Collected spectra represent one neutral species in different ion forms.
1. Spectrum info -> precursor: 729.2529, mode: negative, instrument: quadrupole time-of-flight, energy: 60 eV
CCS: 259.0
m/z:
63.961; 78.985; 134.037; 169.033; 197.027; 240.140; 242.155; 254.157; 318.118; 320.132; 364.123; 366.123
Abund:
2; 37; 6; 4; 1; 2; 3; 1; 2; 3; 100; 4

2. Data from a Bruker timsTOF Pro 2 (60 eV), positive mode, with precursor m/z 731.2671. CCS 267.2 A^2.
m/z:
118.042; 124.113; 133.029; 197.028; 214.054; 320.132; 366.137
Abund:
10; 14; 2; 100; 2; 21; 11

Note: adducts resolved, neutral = 365.1301 from 729.2529 as [2M-H]-; 365.1299 from 731.2671 as [2M+H]+.
What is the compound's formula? C18H23NO5S
MS2 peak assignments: from the [2M+H]+ precursor, 366.137 C18H24NO5S+; 320.132 C17H22NO3S+; 197.028 C9H9O3S+; 124.113 C8H14N+; 118.042 C8H6O+
What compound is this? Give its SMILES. CS(=O)(=O)Cc1ccc(C(=O)N2C(C(=O)O)CC3CCCCC32)cc1
